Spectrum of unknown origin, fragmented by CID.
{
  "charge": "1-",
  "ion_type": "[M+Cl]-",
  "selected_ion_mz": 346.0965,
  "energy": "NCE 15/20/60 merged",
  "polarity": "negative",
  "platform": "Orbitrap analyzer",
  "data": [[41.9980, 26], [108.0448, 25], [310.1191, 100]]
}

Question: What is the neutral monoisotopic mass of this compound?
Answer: 311.1270
Question: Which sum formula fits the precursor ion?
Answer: C17H17ClN3O3-
Question: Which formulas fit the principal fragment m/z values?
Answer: 310.1191 C17H16N3O3-, 108.0448 C6H6NO-, 41.9980 CNO-
Question: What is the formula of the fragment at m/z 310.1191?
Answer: C17H16N3O3-
Question: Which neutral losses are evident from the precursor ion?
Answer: ClH (hydrogen chloride) to 310.1191
Question: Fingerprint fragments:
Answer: 41.9980 = cyanate
Question: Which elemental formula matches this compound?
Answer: C17H17N3O3
Question: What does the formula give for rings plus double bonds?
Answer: 11
Question: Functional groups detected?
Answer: amide, benzene ring, pyridine
Question: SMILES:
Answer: Cc1cc(C(=O)N2Cc3ccccc3CC2C(N)=O)cc(=O)[nH]1
Question: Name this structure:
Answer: (3S)-2-(2-hydroxy-6-methylpyridine-4-carbonyl)-1,2,3,4-tetrahydroisoquinoline-3-carboxamide
